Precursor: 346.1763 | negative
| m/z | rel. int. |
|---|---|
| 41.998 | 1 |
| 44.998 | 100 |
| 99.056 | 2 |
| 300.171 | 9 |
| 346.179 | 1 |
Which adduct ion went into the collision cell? [M+HCOO]-. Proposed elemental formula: C17H23N3O2. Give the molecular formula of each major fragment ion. 300.171 C17H22N3O2-. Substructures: lactam; urea; benzene ring; piperazine. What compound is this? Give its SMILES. CC1(C)CCC(NC(=O)N2CCNC(=O)C2)c2ccccc21. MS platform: Orbitrap ID-X. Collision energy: NCE 15/20/60 merged.
